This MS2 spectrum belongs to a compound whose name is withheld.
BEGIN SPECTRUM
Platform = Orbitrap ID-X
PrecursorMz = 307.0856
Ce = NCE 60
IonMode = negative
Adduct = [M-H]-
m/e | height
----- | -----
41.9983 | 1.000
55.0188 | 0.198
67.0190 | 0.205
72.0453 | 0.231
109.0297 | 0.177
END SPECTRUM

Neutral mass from [M-H]-: 307.0856 + 1.0073 = 308.0929 Da.
Taking C15H17ClN2O3 from the 27 candidates at 5 ppm (+0.3 ppm error, RDBE 8).
Fragment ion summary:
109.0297 C6H5O2-, loss of C9H11ClN2O
72.0453 C3H6NO-, loss of C12H10ClNO2
67.0190 C4H3O-, loss of C11H13ClN2O2
55.0188 C3H3O-, loss of C12H13ClN2O2
41.9983 CNO-, loss of C14H16ClNO2; cyanate
Fragments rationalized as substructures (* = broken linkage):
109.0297 *CC(O)c1ccco1
67.0190 *c1ccco1
55.0188 *CCC(*)O
The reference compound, O=C(NCCC(O)c1ccco1)NCc1ccc(Cl)cc1, has the formula C15H17ClN2O3.
